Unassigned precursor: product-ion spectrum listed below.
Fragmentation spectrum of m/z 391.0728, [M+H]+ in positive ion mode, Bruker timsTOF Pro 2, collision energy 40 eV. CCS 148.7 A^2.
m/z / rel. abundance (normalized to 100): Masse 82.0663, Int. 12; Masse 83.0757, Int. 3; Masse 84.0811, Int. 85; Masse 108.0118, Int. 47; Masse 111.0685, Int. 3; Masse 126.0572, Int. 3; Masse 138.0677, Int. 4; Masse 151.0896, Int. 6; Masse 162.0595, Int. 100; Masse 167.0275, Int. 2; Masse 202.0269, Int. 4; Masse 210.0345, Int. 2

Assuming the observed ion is [M+H]+, M is 391.0728 - 1.0073 = 390.0655 Da.
Mass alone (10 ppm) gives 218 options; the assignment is C15H19ClN2O6S, error +0.7 ppm, RDBE 7.
Interpreting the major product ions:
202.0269 C8H9ClNO3+, loss of C7H11NO3S
162.0595 C6H12NO2S+, loss of C9H8ClNO4
111.0685 C6H9NO+, loss of C9H11ClNO5S
108.0118 C2H6NO2S+, loss of C13H14ClNO4
84.0811 C5H10N+, loss of C10H10ClNO6S; tetrahydropyridinium (piperidine type)
82.0663 C5H8N+, loss of C10H12ClNO6S
Fragment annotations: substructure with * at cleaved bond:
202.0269 *Nc1ccc(OCC(=O)O)c(Cl)c1
162.0595 *C1CCN(S(C)(=O)=O)CC1
111.0685 *C(=O)C1CCN(*)CC1
84.0811 *C1CCN(*)CC1
Matched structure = 2-[2-chloro-4-(1-methanesulfonylpiperidine-4-amido)phenoxy]acetic acid, C15H19ClN2O6S, CS(=O)(=O)N1CCC(C(=O)Nc2ccc(OCC(=O)O)c(Cl)c2)CC1
